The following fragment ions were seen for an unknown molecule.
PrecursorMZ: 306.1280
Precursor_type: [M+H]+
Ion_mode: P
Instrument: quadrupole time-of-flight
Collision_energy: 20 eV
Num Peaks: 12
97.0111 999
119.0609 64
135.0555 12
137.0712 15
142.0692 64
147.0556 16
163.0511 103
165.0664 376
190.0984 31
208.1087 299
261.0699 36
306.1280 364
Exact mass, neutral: 305.1198
Write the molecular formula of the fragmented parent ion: C15H20N3O2S+
Give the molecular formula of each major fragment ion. 261.0699 C13H13N2O2S+; 208.1087 C10H14N3O2+; 190.0984 C10H12N3O+; 165.0664 C8H9N2O2+; 163.0511 C8H7N2O2+; 142.0692 C7H12NS+; 119.0609 C7H7N2+; 97.0111 C5H5S+
Identify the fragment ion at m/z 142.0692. C7H12NS+
Losses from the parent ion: C2H7N (dimethylamine or ethylamine) to 261.0699
Identify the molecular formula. C15H19N3O2S
Rings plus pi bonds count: 8
Which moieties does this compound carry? amide; thiophene; pyrazole
2D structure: CCN(Cc1cccs1)C(=O)c1c[nH]nc1C1CCOC1
